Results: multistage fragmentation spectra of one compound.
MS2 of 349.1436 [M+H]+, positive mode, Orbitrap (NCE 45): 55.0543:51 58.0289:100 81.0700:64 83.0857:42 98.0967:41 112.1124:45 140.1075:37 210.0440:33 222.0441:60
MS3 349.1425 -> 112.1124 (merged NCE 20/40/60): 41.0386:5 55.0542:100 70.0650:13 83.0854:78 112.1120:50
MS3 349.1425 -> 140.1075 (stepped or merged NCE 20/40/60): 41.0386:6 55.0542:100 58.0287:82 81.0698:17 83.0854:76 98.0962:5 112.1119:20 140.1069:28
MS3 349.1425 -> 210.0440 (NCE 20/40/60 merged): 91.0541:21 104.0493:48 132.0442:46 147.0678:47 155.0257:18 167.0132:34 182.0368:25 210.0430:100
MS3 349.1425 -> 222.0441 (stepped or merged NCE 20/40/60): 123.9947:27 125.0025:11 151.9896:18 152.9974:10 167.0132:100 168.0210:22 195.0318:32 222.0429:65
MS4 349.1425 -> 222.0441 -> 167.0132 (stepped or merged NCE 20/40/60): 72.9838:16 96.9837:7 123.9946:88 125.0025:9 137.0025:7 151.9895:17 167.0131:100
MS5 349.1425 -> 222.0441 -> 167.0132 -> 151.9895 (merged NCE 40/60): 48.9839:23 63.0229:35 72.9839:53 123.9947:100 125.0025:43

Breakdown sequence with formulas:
C17H22ClN4O2+ -(C10H8ClN3O2)-> C7H14N+
C17H22ClN4O2+ -(C9H8ClN3O)-> C8H14NO+
C17H22ClN4O2+ -(C8H13NO)-> C9H9ClN3O+
- Anyone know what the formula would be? C17H21ClN4O2
- Predicted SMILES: c1c(-c2cn(CC(=O)NC3CCCCC3)nn2)ccc(Cl)c1OC
